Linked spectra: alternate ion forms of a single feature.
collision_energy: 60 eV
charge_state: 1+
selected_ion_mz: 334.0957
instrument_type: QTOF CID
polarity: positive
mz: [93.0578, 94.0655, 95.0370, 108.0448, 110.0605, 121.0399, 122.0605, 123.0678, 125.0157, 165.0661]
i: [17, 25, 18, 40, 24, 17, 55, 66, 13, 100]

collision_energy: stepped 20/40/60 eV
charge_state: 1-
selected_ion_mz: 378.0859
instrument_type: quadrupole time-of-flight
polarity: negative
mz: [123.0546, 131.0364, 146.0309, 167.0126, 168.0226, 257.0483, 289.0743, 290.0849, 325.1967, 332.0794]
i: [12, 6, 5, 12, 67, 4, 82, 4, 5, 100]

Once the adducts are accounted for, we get 333.0884 from 334.0957 as [M+H]+; 333.0877 from 378.0859 as [M+HCOO]-.
Formula: C16H16ClN3O3
Fragments: from the [M+H]+ precursor, 165.0661 C8H9N2O2+, 122.0605 C7H8NO+, 110.0605 C6H8NO+, 108.0448 C6H6NO+, 94.0655 C6H8N+
Smiles: COc1ccncc1CNC(=O)NC1COc2cccc(Cl)c21
